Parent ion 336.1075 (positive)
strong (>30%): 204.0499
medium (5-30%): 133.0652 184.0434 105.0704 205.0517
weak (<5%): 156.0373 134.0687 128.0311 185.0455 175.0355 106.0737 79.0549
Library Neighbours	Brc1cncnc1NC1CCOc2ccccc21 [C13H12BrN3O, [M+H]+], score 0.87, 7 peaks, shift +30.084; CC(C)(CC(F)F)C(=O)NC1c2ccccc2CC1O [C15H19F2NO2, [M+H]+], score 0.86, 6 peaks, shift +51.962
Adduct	[M+H]+
Candidate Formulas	C15H12F3N5O (+2.5 ppm), C10H23Cl2N3O5 (-3.7 ppm), C16H21Cl2F2N (-5.0 ppm), C14H16F3NO5 (+6.5 ppm), C17H15F2NO4 (+9.9 ppm); 70 CHNOPSFCl formulas within 10 ppm
Formula	C15H12F3N5O
Precursor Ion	C15H13F3N5O+
Fragments	204.0499 C6H5F3N5+, 184.0434 C6H4F2N5+, 133.0652 C9H9O+, 105.0704 C8H9+
Smiles	FC(F)(F)c1nnc2ccc(NC3CCOc4ccccc43)nn12
Name	N-(3,4-dihydro-2H-1-benzopyran-4-yl)-3-(trifluoromethyl)-[1,2,4]triazolo[4,3-b]pyridazin-6-amine
Instrument	Bruker timsTOF Pro 2
Collision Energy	40 eV
Ccs	175.8
